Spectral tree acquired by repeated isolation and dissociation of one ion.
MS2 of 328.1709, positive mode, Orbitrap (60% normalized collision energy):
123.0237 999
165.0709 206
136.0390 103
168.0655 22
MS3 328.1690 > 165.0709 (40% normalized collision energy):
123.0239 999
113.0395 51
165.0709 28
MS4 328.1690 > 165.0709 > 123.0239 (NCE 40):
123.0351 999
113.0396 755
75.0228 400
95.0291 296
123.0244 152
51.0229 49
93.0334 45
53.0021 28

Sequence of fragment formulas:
C20H23FNO2+ -(C10H13NO)-> C10H10FO+ -(C3H6)-> C7H4FO+
Adduct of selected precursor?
[M+H]+
So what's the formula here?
C20H22FNO2
Annotated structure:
O=C(CCCN1CCOC(c2ccccc2)C1)c1ccc(F)cc1
